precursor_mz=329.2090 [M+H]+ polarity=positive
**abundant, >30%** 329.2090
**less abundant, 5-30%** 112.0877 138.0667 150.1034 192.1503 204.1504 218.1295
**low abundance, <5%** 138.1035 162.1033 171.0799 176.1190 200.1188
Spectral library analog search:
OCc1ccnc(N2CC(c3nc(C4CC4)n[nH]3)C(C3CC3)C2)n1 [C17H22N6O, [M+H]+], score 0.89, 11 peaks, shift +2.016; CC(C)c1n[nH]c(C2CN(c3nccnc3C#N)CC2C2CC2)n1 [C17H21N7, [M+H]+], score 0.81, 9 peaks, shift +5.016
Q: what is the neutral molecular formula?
C17H24N6O
Which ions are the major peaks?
218.1295 C12H16N3O+; 204.1504 C12H18N3+; 192.1503 C11H18N3+; 150.1034 C8H12N3+; 138.0667 C6H8N3O+
Proposed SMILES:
CC(C)c1n[nH]c(C2CN(c3nccc(CO)n3)CC2C2CC2)n1
MS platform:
Bruker timsTOF Pro 2
Energy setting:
20/40/60 eV combined
CCS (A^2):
185.1
